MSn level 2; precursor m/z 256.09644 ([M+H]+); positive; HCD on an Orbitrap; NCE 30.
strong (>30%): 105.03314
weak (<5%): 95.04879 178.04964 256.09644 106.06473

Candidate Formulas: C15H13NO3 (-1.5 ppm), C10H13F4NO2 (+3.6 ppm), C10H22ClNS2 (+3.7 ppm), C8H10FN7O2 (+4.6 ppm), C8H19ClN3O2P (-4.6 ppm); 12 CHNOPSFCl formulas within 5 ppm
Formula: C15H13NO3
Name: Ketorolac
Smiles: O=C(c1ccccc1)c1ccc2n1CCC2C(=O)O
